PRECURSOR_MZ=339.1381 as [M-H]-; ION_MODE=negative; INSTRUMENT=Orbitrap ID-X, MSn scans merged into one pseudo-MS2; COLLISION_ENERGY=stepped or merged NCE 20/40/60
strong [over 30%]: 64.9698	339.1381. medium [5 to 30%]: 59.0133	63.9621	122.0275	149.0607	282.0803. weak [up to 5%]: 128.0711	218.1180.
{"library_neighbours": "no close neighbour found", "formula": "C16H24N2O4S", "smiles": "CCCNS(=O)(=O)c1ccc(CCC(=O)N2CCOCC2)cc1"}
